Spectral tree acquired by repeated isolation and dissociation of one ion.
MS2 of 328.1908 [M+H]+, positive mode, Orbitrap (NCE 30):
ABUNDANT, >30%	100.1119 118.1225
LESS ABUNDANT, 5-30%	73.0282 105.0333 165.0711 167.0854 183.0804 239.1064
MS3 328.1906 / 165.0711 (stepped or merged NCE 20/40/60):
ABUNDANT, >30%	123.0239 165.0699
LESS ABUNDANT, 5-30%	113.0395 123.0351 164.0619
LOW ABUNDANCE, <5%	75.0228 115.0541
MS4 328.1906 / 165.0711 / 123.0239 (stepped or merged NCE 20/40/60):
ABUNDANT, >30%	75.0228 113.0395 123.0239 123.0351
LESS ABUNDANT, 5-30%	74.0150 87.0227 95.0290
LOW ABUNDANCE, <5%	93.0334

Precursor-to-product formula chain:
C20H26NO3+, minus C7H17NO3 gives C13H9+, minus C3H6 gives C10H3+
1. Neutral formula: C20H25NO3
2. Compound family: Benzene and substituted derivatives / Diphenylmethanes
3. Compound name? Benactyzine
4. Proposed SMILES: CCN(CC)CCOC(=O)C(O)(c1ccccc1)c1ccccc1
